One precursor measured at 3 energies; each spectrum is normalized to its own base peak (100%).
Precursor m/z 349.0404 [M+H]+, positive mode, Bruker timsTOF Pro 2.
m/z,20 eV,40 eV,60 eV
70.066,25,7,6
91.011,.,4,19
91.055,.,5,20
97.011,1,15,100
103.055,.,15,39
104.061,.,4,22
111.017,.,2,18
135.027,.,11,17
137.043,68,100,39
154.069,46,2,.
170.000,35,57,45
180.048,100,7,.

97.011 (C5H5S+) becomes the base peak at high energy, while 180.048 (C9H10NOS+) holds that role at low energy.
{"fragments": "180.048 C9H10NOS+; 170.000 C3H3F3N3S+; 154.069 C8H12NS+; 135.027 C8H7S+; 97.011 C5H5S+; 70.066 C4H8N+", "formula": "C12H11F3N4OS2", "smiles": "O=C(Nc1nnc(C(F)(F)F)s1)N1CCCC1c1cccs1"}
